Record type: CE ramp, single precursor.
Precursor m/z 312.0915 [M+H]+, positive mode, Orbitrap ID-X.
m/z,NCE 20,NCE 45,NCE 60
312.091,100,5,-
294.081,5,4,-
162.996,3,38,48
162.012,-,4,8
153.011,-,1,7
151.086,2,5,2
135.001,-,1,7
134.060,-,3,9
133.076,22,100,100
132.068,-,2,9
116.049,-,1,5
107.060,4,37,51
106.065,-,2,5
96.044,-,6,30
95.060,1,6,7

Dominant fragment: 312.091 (C15H14N5OS+) at low energy, 133.076 (C8H9N2+) at high energy.
{"fragments": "162.996 C7H3N2OS+; 133.076 C8H9N2+; 107.060 C6H7N2+", "formula": "C15H13N5OS", "smiles": "O=C(NC1CN(c2ccccn2)C1)c1ccc2nsnc2c1"}
